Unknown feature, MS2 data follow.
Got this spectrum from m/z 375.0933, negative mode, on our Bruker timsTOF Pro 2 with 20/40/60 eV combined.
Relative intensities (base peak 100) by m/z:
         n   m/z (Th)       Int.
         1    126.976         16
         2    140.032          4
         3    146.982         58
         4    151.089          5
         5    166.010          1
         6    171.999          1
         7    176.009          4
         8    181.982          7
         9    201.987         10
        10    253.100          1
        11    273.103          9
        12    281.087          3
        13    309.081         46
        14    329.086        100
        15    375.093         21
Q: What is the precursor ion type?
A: [M+HCOO]-
Q: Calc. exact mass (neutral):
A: 330.0947
Q: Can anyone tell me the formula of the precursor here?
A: C16H18ClF2N2O4-
Q: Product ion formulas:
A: 329.086 C15H16ClF2N2O2-; 309.081 C15H15ClFN2O2-; 273.103 C15H14FN2O2-; 201.987 C8H3ClF2NO-; 176.009 C7H5ClF2N-; 146.982 C6H2ClF2-; 140.032 C7H4F2N-
Q: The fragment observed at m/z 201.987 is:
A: C8H3ClF2NO-
Q: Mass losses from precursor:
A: CH2O2 (formic acid from the adduct) to 329.086
Q: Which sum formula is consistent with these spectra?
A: C15H17ClF2N2O2
Q: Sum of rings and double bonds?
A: 7
Q: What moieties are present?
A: urea; benzene ring; aryl fluoride; aryl chloride
Q: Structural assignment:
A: O=C(NCc1cc(F)c(Cl)cc1F)NC1CC12CCOCC2
Q: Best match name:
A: 1-[(4-chloro-2,5-difluorophenyl)methyl]-3-{6-oxaspiro[2.5]octan-1-yl}urea
